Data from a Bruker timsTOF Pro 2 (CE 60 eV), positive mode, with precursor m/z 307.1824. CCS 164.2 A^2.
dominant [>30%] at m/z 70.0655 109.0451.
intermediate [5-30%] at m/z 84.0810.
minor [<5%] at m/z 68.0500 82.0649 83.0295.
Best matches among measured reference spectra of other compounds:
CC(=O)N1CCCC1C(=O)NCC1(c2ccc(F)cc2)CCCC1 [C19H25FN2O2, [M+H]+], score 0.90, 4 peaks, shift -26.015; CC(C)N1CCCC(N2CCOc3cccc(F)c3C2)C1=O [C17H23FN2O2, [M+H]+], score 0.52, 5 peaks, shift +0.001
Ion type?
[M+H]+
Predicted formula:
C17H23FN2O2
Which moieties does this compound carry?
amide, secondary amine, benzene ring, piperidine, pyrrolidine, aryl fluoride
What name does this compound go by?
4-[(2-fluorophenyl)methoxy]-1-[(2S)-pyrrolidine-2-carbonyl]piperidine
Which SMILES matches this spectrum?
O=C(C1CCCN1)N1CCC(OCc2ccccc2F)CC1
